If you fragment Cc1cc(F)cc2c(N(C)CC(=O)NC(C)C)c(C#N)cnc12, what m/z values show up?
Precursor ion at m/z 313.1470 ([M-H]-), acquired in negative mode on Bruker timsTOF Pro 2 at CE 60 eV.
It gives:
# s, 30-100%
165.047
# m, 5-30%
213.070 185.051
Ion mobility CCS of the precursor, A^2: 169.5
